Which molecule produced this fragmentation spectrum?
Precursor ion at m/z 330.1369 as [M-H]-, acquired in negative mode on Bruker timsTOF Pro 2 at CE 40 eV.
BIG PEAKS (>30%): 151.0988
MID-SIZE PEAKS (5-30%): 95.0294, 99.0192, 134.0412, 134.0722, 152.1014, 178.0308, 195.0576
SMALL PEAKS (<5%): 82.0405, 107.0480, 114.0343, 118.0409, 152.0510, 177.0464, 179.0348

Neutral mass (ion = [M-H]-): 330.1369 + 1.0073 = 331.1442 Da.
Formula: C16H18FN5O2, -0.8 ppm, RDBE 10 (one of 43 candidates at 10 ppm).
MS2 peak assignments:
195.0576 C9H8FN2O2-, loss of C7H9N3
178.0308 C9H5FNO2-, loss of C7H12N4
151.0988 C7H11N4-, loss of C9H6FNO2
134.0722 C7H8N3-, loss of C9H9FN2O2
134.0412 C8H5FN-, loss of C8H12N4O2
99.0192 C3H3N2O2-, loss of C13H14FN3
95.0294 C6H4F-, loss of C10H13N5O2
Result: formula C16H18FN5O2, SMILES c1ccc(F)cc1C(=O)NCC(=O)N1CCCCC1c1nc[nH]n1
